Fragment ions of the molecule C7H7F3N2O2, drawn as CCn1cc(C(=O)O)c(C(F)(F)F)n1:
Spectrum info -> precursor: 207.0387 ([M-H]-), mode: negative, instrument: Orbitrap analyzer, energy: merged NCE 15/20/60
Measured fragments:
163.0484, 100 (C6H6F3N2-)
135.0172, 22 (C4H2F3N2-)
106.0032, 15
207.0381, 12 (C7H6F3N2O2-)
68.9954, 6 (CF3-)
123.0361, 5 (C6H4FN2-)
92.9954, 4
85.9969, 4
